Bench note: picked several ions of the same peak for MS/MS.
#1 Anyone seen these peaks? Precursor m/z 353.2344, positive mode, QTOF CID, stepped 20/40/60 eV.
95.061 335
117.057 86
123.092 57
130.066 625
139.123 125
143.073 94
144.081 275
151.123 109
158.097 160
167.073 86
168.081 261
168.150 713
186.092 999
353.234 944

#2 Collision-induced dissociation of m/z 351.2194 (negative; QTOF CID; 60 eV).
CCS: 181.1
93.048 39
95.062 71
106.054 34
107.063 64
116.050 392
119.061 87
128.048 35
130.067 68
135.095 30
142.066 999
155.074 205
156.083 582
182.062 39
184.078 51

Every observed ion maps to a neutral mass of 352.2271 from 353.2344 as [M+H]+, 352.2267 from 351.2194 as [M-H]-.
Composition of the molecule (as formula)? C21H28N4O
Note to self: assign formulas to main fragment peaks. from the [M+H]+ precursor, 186.092 C12H12NO+; 168.150 C9H18N3+; 144.081 C10H10N+; 130.066 C9H8N+; 95.061 C5H7N2+
Best-matching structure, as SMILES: CC(C)C(CNC(=O)CCCc1c[nH]c2ccccc12)c1ccnn1C
